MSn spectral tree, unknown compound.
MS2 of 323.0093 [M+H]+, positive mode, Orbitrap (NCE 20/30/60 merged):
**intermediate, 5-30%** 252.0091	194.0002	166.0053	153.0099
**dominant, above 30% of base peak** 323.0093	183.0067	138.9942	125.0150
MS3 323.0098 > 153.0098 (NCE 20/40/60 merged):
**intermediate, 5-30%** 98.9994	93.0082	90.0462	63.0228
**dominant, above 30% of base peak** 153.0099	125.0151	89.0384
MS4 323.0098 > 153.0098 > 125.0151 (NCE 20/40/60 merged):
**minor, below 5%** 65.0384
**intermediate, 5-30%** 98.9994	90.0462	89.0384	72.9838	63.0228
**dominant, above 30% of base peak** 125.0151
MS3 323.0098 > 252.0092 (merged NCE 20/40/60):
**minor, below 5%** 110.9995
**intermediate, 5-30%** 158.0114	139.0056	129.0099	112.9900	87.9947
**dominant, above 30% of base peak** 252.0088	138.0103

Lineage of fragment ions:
C13H9Cl2N4O2+ -(C5H3ClN4O)-> C8H6ClO+ -(CO)-> C7H6Cl+
Formula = C13H8Cl2N4O2
Smiles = O=C(Cn1nc2ccc(Cl)nn2c1=O)c1ccc(Cl)cc1
